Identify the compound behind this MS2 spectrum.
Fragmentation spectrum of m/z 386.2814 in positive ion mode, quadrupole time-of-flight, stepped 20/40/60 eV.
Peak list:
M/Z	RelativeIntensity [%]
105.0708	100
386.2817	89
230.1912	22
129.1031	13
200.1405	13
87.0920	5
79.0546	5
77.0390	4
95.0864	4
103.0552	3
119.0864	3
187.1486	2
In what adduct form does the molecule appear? [M+H]+. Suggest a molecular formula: C23H35N3O2. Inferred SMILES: CC(=O)N1CCN(C(=O)C(C)NCC2(c3cccc(C)c3)CCCCC2)CC1. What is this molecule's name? 1-(4-acetylpiperazin-1-yl)-2-({[1-(3-methylphenyl)cyclohexyl]methyl}amino)propan-1-one.
